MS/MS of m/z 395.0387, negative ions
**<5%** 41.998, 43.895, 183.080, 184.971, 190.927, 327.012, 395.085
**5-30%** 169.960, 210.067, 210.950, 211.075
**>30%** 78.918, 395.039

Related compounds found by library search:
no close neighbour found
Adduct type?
[M-H]-
State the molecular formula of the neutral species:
C20H17BrN2O2
What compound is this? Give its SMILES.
O=C(NNc1ccccc1Br)C(O)(c1ccccc1)c1ccccc1
Which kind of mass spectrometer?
Orbitrap ID-X
Energy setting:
20% (normalized)
